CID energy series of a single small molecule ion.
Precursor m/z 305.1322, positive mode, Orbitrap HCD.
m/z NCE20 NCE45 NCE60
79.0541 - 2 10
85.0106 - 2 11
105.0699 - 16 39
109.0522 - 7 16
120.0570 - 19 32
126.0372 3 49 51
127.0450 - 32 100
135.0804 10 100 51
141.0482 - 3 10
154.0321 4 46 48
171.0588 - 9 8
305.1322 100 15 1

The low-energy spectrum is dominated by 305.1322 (C16H21N2O2S+), the high-energy spectrum by 127.0450 (C6H9NS+).
Adduct	[M+H]+
Fragments	154.0321 C7H8NOS+, 141.0482 C6H9N2S+, 135.0804 C9H11O+, 127.0450 C6H9NS+, 126.0372 C6H8NS+, 120.0570 C8H8O+, 105.0699 C8H9+, 79.0541 C6H7+
Formula	C16H20N2O2S
Smiles	COc1ccc(CCNC(=O)Cc2sc(C)nc2C)cc1
